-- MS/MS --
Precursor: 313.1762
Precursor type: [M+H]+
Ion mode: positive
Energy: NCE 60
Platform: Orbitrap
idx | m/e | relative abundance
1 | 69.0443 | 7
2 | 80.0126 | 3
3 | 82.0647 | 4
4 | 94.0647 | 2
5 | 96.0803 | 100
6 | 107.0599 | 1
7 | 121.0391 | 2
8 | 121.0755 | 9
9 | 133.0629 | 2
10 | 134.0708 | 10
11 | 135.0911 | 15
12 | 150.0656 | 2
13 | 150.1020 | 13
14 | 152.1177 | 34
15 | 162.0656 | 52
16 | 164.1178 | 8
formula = C16H20N6O
groups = methoxy, tertiary amine, pyridine, piperidine, imidazole
smiles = N1(Cc2nc3nc(OC)ccc3[nH]2)CCC(c2ncc[nH]2)CC1
